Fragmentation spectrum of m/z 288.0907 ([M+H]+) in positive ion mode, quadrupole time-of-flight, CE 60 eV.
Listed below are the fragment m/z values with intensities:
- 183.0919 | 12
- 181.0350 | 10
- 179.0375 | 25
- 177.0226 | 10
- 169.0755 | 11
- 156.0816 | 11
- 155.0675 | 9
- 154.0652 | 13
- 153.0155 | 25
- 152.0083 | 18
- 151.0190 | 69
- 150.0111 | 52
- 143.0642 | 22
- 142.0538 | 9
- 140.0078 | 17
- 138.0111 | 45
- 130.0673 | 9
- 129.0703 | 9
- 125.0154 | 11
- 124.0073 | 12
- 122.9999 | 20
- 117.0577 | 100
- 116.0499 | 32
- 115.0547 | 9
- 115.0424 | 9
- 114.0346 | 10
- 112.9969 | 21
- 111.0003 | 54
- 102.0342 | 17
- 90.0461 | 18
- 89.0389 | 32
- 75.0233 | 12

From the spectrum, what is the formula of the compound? C15H14ClN3O. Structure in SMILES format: O=C(c1cncn1-c1ccccc1Cl)N1CC2(CC2)C1.
